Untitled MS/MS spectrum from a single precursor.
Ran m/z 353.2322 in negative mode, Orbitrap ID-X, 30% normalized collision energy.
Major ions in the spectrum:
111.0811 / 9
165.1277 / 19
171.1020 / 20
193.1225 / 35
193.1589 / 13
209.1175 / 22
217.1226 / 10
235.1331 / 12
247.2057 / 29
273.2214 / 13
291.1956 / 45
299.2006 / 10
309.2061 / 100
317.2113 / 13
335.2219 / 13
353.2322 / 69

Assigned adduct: [M-H]-. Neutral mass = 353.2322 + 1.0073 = 354.2395 Da.
Mass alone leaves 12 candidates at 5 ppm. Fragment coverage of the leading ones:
C13H31FN6O4 +1.1 ppm, 62%
C18H36F2O2S -2.6 ppm, 65%
C20H34O5 -3.2 ppm, 91%
C18H36F2O2S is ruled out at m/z 273.2214, a fragment that C20H34O5 explains as C19H29O-.
The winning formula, C20H34O5, shows a -3.2 ppm deviation and RDBE 4.
Candidate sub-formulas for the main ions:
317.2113 C20H29O3-, loss of two waters (H4O2)
309.2061 C18H29O4-, loss of C2H4O
291.1956 C18H27O3-, loss of C2H6O2
273.2214 C19H29O-, loss of CH4O4
247.2057 C17H27O-, loss of C3H6O4
209.1175 C12H17O3-, loss of C8H16O2
193.1225 C12H17O2-, loss of C8H16O3
171.1020 C9H15O3-, loss of C11H18O2
165.1277 C11H17O-, loss of C9H16O4
Which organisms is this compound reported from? Larix sibirica, Homo sapiens, Allium sativum and others
Structure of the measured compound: (Z)-7-[(1R,3R,5S)-3,5-dihydroxy-2-[(E,3S)-3-hydroxyoct-1-enyl]cyclopentyl]hept-5-enoic acid, C20H34O5, CCCCCC(O)C=CC1C(O)CC(O)C1CC=CCCCC(=O)O.
